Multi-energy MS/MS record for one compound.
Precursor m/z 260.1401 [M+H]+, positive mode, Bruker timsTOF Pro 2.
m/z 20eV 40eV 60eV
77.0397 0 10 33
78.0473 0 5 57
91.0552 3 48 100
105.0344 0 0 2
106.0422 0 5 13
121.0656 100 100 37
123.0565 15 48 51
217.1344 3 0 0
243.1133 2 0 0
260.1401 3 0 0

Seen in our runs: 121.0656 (C8H9O+) tops the low-energy scan, 91.0552 (C7H7+) tops the high-energy scan.
What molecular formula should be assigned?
C14H17N3O2
Structure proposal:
COc1cccc(CNC(=O)c2cc(C)n(C)n2)c1
